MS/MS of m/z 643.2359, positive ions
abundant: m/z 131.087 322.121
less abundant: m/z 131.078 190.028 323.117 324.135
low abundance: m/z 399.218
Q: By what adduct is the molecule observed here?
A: [2M+H]+
Q: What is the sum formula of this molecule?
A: C15H19N3O3S
Q: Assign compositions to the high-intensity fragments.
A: 190.028 C5H8N3O3S+, 131.087 C10H11+
Q: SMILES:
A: CCCc1nnc(NS(=O)(=O)c2cccc3c2CCCC3)o1
Q: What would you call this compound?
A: N-(5-propyl-1,3,4-oxadiazol-2-yl)-5,6,7,8-tetrahydronaphthalene-1-sulfonamide
Q: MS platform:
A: Bruker timsTOF Pro 2
Q: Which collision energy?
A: 40 eV
